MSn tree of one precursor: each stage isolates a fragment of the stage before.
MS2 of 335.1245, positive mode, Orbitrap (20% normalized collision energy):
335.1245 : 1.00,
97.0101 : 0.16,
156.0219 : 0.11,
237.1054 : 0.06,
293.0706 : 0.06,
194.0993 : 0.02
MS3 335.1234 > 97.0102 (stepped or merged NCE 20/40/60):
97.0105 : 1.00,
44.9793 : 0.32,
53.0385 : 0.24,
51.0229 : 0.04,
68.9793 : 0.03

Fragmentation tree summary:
C17H23N2OS2+ -(C12H18N2OS)-> C5H5S+
Adduct: [M+H]+
Formula: C17H22N2OS2
Smiles: Cc1csc(C(=O)NCC2CCN(Cc3ccsc3)CC2)c1
